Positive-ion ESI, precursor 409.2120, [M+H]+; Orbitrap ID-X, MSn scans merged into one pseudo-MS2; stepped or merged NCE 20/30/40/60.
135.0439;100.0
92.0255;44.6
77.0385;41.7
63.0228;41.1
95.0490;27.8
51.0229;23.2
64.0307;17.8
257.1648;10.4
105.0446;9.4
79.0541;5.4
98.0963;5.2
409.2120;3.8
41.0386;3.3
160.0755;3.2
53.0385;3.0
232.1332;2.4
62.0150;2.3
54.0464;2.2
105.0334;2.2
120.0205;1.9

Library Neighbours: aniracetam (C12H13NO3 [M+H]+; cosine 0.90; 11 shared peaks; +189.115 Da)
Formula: C24H28N2O4
Smiles: COc1ccccc1C(=O)N1CCC(COc2ccccc2C(=O)NC2CC2)CC1
